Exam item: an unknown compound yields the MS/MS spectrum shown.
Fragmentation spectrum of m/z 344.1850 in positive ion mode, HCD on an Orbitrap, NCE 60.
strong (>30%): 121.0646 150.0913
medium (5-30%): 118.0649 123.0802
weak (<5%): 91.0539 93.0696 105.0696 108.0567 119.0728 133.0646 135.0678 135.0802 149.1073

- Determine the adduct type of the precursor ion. [M+H]+
- So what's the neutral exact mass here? 343.1784
- Interpreted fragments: 150.0913 C9H12NO+, 121.0646 C8H9O+, 118.0649 C8H8N+
- Formula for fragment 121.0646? C8H9O+
- The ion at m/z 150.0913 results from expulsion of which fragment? C11H14O3
- Key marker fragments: 121.0646 = methoxybenzyl, 91.0539 = benzyl/tropylium
- Which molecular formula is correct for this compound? C20H25NO4
- Degree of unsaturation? 9
- Structure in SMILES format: COc1ccc(CCC(=O)NCC(OC)c2cccc(OC)c2)cc1
